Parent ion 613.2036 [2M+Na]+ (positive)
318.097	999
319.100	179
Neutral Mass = 295.1069
Formula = C15H13N5O2
Fragments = 318.097 C15H13N5NaO2+
Instrument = Bruker timsTOF Pro 2
Collision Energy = 20/40/60 eV combined
Ccs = 243.3
